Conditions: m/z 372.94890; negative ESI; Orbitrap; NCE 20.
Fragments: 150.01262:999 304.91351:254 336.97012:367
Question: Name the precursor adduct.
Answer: [M+Cl]-
Question: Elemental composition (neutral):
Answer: C13H8Cl2N4OS
Question: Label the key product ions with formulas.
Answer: 150.01262 C6H4N3S-
Question: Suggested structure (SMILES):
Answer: O=C(Nc1ccc(Cl)c(Cl)c1)Nc1ccc2nnsc2c1
Question: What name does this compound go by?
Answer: BTdCPU
